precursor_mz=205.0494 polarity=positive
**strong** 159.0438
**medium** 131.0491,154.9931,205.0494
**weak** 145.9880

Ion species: [M+H]+. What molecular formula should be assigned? C11H8O4. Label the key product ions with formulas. 159.0438 C10H7O2+; 131.0491 C9H7O+. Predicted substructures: carboxylic acid; benzene ring. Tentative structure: O=C(O)Cc1cc2ccccc2c(=O)o1. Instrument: Orbitrap ID-X. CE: NCE 15%.
